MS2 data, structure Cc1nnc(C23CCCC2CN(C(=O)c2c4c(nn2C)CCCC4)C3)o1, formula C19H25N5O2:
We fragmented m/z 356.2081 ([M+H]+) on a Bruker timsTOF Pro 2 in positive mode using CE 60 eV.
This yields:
77.0395|0.081 79.0553|0.031 80.0512|0.029 81.0579|0.021 83.0249|0.021 91.0551|0.081 93.0455|0.036 93.0576|0.021 93.0707|0.061 94.0664|0.096 108.0817|0.042 120.0685|0.029 135.0558|0.102 135.0926|0.062 163.0871|1.000
CCS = 186.8
